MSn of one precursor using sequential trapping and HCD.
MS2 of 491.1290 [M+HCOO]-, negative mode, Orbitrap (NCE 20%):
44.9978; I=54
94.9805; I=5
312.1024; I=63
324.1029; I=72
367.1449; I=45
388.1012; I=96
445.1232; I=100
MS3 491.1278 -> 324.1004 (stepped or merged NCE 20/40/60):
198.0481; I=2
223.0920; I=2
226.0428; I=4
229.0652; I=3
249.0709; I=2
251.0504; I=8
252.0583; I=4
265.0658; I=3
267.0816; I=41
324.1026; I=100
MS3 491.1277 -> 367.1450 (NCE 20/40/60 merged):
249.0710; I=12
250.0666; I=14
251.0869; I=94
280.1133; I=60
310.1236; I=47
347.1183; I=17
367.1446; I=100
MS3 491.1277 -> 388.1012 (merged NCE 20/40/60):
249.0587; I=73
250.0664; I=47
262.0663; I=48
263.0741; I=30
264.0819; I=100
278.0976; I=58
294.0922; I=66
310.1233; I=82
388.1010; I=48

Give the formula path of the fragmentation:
C23H24FN2O7S- -(C2H4O4S)-> C21H20FN2O3-
{"formula": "C22H23FN2O5S", "smiles": "CNC(=O)c1c(-c2ccc(F)cc2)oc2cc(N(CCO)S(C)(=O)=O)c(C3CC3)cc12", "name": "Nesbuvir"}
